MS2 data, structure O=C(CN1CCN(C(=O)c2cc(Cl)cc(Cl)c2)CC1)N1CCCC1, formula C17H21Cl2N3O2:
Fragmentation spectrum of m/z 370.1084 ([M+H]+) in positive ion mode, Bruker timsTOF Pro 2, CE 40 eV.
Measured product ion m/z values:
Short: [144.9612]
Medium: [98.0849]
Tall: [172.9563, 215.9986, 242.0141, 271.0403]
Ion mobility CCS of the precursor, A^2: 196.8
